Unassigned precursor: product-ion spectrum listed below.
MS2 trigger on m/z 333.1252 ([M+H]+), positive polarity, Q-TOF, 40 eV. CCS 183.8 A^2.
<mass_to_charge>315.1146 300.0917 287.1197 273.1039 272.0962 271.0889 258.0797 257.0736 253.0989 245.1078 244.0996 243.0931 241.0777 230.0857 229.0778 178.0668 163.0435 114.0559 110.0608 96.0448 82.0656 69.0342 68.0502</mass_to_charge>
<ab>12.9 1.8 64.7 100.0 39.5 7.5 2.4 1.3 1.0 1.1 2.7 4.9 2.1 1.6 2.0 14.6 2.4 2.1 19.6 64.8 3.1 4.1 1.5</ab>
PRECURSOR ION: C17H18FN2O4+
NEUTRAL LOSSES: H2O (water) to 315.1146, CH2O2 (formic acid (or H2O + CO)) to 287.1197, C2H4O2 (acetic acid) to 273.1039
FORMULA: C17H17FN2O4
RDBE: 10
NAME: 3-{2-[2-(3-fluoro-4-methoxyphenyl)ethenyl]-4-methyl-6-oxo-1,6-dihydropyrimidin-5-yl}propanoic acid
SMILES: COc1ccc(C=Cc2nc(C)c(CCC(=O)O)c(=O)[nH]2)cc1F
